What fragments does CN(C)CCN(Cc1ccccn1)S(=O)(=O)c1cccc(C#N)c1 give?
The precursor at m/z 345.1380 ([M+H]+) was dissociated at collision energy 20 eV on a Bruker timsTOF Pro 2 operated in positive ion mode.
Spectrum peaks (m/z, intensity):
mass/charge = 72.0812; 133.0769; 135.0927; 178.1347; 300.0804; 302.0792; 345.1386
I = 7; 17; 5; 100; 37; 3; 48
